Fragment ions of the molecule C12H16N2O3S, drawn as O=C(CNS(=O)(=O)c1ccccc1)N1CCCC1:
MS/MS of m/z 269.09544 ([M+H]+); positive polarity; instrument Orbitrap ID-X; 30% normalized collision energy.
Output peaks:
abundant: 72.08064 [C4H10N+],98.05989 [C5H8NO+] | less abundant: 55.05418 [C4H7+],95.04900 [C6H7O+],141.00039 [C6H5O2S+],154.03198 [C7H8NOS+],170.02698 [C7H8NO2S+],223.08999 [C11H15N2OS+],251.08478 [C12H15N2O2S+],269.09548 [C12H17N2O3S+] | low abundance: 70.06499 [C4H8N+],77.03859 [C6H5+],105.04449,125.00544 [C6H5OS+],127.08640 [C6H11N2O+]
